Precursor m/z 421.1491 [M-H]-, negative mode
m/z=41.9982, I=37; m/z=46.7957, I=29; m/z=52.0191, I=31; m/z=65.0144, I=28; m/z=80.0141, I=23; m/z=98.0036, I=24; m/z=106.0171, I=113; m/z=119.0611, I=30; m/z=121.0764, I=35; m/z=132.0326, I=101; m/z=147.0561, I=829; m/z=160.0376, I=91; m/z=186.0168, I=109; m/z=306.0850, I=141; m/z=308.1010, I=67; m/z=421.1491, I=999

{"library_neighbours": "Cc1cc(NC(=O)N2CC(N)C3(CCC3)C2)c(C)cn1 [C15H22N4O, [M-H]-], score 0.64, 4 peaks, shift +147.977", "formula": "C20H21F3N4O3", "precursor_ion": "C20H20F3N4O3-", "fragments": "186.0168 C8H3F3NO-, 147.0561 C8H7N2O-, 132.0326 C7H4N2O-", "diagnostic_ions": "41.9982 = cyanate", "smiles": "O=C(Cn1nc(C(=O)N2CCOCC2)cc1C1CC1)Nc1cccc(C(F)(F)F)c1", "instrument": "Orbitrap ID-X, MSn scans merged into one pseudo-MS2", "collision_energy": "stepped or merged NCE 20/40/45/60"}
